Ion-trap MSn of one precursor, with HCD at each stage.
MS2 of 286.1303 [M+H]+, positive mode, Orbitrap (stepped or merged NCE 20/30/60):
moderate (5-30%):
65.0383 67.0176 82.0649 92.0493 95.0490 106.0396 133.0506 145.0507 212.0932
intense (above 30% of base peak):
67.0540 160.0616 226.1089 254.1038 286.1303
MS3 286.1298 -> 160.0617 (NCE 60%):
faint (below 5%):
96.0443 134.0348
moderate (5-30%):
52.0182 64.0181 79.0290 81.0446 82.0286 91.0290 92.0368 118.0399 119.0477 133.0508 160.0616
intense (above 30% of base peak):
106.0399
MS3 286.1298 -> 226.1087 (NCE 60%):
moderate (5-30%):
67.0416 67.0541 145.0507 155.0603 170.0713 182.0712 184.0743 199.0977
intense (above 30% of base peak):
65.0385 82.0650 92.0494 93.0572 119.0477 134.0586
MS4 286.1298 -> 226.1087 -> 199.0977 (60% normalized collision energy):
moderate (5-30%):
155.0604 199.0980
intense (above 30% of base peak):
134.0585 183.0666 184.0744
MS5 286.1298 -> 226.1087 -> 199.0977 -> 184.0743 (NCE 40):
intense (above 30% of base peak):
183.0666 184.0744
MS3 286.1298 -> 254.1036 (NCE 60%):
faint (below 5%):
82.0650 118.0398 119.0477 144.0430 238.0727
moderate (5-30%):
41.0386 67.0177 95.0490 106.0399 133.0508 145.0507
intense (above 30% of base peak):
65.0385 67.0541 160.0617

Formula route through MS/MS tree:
C14H16N5O2+ -(C7H10O2)-> C7H6N5+
C14H16N5O2+ -(C2H4O2)-> C12H12N5+ -(CHN)-> C11H11N4+ -(CH3)-> C10H8N4+
C14H16N5O2+ -(CH4O)-> C13H12N5O+
1. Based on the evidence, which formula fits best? C14H15N5O2
2. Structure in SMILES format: COCC1(Cc2nc(-c3cccn4ncnc34)no2)CC1
